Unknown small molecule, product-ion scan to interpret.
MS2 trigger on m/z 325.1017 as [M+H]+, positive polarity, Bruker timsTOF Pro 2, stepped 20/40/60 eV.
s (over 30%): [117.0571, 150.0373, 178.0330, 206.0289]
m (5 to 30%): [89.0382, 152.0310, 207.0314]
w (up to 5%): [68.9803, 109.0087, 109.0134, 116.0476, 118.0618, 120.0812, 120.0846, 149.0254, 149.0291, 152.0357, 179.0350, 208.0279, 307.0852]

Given [M+H]+, one obtains M = 325.1017 - 1.0073 = 324.0944 Da.
Taking C15H17FN2O3S from the 73 candidates at 10 ppm (+0.1 ppm error, RDBE 8).
Fragments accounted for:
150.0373 C8H8NS+, loss of C7H10FNO3
117.0571 C8H7N+, loss of C7H11FNO3S
109.0087 C6H2FO+, loss of C9H16N2O2S
89.0382 C7H5+, loss of C8H13FN2O3S
The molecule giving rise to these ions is C(O)C1CC(F)CN1C(=O)CN1C(=O)CSc2ccccc21 (C15H17FN2O3S).
